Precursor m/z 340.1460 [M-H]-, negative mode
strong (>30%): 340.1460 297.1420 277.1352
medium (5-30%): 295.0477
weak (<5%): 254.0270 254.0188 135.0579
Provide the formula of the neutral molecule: C19H20FN3O2
Identify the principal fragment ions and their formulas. 297.1420 C18H18FN2O-; 277.1352 C18H17N2O-
Which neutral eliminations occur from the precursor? CHNO (isocyanic acid) to 297.1420
Rings/DBs: 11
Which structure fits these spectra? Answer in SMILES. NC(=O)Nc1cccc(C(=O)N2CCCC2Cc2ccc(F)cc2)c1
MS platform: Bruker timsTOF Pro 2
Collision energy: 20 eV
CCS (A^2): 180.1
